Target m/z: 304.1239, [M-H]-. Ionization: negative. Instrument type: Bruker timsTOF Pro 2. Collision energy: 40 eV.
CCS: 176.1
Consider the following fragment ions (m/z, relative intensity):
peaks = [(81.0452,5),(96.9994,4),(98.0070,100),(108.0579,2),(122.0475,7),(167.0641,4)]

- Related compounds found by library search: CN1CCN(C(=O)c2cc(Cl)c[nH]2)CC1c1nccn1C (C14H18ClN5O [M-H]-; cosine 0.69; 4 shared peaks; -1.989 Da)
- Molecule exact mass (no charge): 305.1310
- Which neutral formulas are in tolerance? C8H18F3N5O4 (+0.3 ppm), C15H25Cl2NO (-0.5 ppm), C14H19N5OS (+0.5 ppm), C8H22Cl2FN7 (+4.6 ppm), C10H21F2NO7 (+8.4 ppm); 27 CHNOPSFCl formulas within 10 ppm
- Anyone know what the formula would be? C14H19N5OS
- What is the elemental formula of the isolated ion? C14H18N5OS-
- Any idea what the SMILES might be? Cc1csc(C(NC(=O)NCc2ccnn2C)C2CC2)n1
